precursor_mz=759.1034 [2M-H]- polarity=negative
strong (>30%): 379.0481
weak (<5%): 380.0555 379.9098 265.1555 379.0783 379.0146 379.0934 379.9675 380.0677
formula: C16H11F3N4O2S
fragments: 379.0481 C16H10F3N4O2S-
instrument: Bruker timsTOF Pro 2
collision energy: 20 eV
ccs: 253.4
